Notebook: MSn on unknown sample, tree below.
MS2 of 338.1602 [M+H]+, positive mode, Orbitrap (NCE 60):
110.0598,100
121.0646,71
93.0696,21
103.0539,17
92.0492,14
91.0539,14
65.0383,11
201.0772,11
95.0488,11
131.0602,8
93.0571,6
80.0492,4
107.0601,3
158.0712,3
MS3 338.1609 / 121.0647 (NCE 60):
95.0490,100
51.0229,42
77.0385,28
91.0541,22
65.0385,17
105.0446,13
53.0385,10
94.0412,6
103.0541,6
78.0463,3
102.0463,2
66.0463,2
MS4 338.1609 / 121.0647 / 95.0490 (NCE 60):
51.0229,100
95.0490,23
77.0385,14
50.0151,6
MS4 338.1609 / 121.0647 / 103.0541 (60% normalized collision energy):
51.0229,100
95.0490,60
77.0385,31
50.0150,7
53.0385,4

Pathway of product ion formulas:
C18H20N5O2+, minus C10H11N5O gives C8H9O+, minus C2H2 gives C6H7O+
C18H20N5O2+, minus C10H11N5O gives C8H9O+, minus H2O gives C8H7+
- What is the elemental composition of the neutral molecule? C18H19N5O2
- What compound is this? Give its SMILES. O=C(NCCc1ccc(O)cc1)Nc1ccn(Cc2ccccn2)n1
